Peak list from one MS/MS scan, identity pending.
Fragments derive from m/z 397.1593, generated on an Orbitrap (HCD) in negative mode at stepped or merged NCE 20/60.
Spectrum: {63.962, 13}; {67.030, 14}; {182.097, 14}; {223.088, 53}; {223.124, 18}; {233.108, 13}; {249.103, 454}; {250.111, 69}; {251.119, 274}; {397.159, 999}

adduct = [M-H]-
neutral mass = 398.1664
precursor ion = C22H25N2O3S-
fragments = 251.119 C16H15N2O-; 250.111 C16H14N2O-; 249.103 C16H13N2O-; 223.088 C14H11N2O-
formula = C22H26N2O3S
rdbe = 11
groups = amide, aniline nitrogen, sulfonamide, benzene ring
smiles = O=C(c1ccccc1)N1CCCc2ccc(NS(=O)(=O)C3CCCCC3)cc21
